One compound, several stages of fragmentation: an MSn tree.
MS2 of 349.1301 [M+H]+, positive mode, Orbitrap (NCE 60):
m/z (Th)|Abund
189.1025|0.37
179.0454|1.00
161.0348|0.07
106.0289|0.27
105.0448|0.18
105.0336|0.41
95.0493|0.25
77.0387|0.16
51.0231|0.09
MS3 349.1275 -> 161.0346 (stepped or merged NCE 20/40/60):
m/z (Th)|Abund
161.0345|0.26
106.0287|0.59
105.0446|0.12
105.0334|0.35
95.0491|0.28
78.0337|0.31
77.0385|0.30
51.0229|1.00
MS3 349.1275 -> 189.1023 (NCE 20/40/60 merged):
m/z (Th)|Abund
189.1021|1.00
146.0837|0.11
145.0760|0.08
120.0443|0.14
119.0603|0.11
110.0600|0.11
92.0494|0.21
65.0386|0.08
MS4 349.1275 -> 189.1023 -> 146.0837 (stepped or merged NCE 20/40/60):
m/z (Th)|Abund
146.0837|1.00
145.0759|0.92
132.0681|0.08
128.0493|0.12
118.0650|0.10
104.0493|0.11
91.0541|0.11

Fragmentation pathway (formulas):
C19H17N4O3+ -(C11H12N2O)-> C8H5N2O2+
C19H17N4O3+ -(C8H4N2O2)-> C11H13N2O+ -(C2H3O)-> C9H10N2+
Anyone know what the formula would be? C19H16N4O3. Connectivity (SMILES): Cc1nc(-c2cccc(NC(=O)c3cc(-c4ccco4)[nH]n3)c2)oc1C.
